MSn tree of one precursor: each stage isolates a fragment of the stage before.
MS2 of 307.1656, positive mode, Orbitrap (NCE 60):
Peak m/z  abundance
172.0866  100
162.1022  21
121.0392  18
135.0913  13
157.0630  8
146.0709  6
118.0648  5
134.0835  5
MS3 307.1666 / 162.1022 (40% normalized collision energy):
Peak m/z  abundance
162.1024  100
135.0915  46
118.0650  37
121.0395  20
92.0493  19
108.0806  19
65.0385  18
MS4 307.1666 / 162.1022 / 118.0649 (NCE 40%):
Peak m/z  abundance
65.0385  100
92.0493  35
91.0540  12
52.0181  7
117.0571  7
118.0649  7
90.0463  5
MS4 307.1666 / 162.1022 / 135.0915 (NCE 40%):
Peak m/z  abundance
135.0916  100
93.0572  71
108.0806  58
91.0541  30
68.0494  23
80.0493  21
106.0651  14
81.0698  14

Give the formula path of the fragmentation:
C17H19N6+, minus C8H7N3 gives C9H12N3+, minus CH4N2 gives C8H8N+
C17H19N6+, minus C8H7N3 gives C9H12N3+, minus CHN gives C8H11N2+
adduct	[M+H]+
formula	C17H18N6
smiles	n1cnc(C2CC2)cc1N1CCN(c2cc(C#N)ccn2)CC1
